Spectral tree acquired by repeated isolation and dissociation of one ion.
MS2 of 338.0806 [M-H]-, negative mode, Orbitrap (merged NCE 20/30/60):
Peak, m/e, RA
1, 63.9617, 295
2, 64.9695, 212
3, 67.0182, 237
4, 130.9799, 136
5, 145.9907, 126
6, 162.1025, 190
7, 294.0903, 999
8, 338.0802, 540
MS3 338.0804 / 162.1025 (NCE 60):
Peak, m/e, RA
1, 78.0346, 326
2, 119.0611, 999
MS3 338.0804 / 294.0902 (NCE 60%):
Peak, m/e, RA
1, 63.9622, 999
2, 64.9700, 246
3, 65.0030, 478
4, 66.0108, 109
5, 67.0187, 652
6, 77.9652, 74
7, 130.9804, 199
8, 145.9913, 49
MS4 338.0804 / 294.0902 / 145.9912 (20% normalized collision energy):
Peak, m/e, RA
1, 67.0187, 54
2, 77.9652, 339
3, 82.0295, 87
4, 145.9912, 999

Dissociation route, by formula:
C14H16N3O5S-, minus C5H4O5S gives C9H12N3-
C14H16N3O5S-, minus CO2 gives C13H16N3O3S-, minus C9H12N2 gives C4H4NO3S-
Formula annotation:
C14H17N3O5S
Assigned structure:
Cn1cc(C(=O)O)c(C2CCCN(S(=O)(=O)c3ccoc3)C2)n1
